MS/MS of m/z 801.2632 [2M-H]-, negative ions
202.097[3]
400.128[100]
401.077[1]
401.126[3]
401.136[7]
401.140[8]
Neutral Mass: 401.1351
Formula: C21H18F3N3O2
Precursor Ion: C42H35F6N6O4-
Instrument: Bruker timsTOF Pro 2
Collision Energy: 40 eV
Ccs: 263.1
